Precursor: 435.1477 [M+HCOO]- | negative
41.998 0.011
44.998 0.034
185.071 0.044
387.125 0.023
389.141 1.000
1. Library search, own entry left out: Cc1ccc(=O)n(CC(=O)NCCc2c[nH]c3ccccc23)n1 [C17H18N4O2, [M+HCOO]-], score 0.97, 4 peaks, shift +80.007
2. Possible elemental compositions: C22H19FN4O2 (+0.8 ppm), C10H22F3N8O3P (-2.5 ppm), C15H32Cl2N2O3S (-4.0 ppm); 64 CHNOPSFCl formulas within 5 ppm
3. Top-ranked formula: C22H19FN4O2
4. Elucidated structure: O=C(Cn1cnc(-c2ccc(F)cc2)cc1=O)NCCc1c[nH]c2ccccc12
5. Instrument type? Orbitrap ID-X
6. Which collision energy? 15% (normalized)
